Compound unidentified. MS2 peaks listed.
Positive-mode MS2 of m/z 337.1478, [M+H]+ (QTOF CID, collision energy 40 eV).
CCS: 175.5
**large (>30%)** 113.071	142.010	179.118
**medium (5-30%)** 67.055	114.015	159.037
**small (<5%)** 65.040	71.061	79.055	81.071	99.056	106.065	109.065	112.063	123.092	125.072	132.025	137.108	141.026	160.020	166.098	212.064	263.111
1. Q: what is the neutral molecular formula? C16H18F2N4O2
2. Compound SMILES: CCc1nnc(CC2CCC(NC(=O)c3ncc(F)cc3F)C2)o1
